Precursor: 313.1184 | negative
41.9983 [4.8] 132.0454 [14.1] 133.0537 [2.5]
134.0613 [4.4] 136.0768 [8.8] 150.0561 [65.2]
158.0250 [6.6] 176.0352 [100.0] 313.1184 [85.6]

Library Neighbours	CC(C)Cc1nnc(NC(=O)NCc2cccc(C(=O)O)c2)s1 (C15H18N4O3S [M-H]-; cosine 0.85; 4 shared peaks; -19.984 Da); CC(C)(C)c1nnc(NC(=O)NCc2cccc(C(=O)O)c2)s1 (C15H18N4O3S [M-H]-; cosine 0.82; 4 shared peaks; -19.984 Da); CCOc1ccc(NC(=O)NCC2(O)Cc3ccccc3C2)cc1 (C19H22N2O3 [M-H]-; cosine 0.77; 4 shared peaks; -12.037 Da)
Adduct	[M-H]-
Formula	C17H18N2O4
Fragments	176.0352 C9H6NO3-, 158.0250 C9H4NO2-, 150.0561 C8H8NO2-, 136.0768 C8H10NO-, 134.0613 C8H8NO-, 132.0454 C8H6NO-, 41.9983 CNO-
Smiles	O=C(NO)c1ccc(CC(=O)N(CCO)c2ccccc2)cc1
Name	HPOB
Instrument	Orbitrap ID-X
Collision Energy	NCE 20%
